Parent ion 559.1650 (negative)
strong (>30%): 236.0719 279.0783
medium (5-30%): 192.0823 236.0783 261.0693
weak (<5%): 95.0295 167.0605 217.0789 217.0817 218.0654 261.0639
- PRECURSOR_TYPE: [2M-H]-
- Neutral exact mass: 280.0859
- State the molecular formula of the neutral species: C13H13FN2O4
- Main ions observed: 279.0783 C13H12FN2O4-
- Putative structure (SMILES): NC(=O)C(NC(=O)C1CC1C(=O)O)c1ccc(F)cc1
- Title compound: rac-(1R,2R)-2-{[carbamoyl(4-fluorophenyl)methyl]carbamoyl}cyclopropane-1-carboxylic acid
- Which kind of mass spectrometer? Bruker timsTOF Pro 2
- Which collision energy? stepped 20/40/60 eV
- Collision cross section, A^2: 222.4
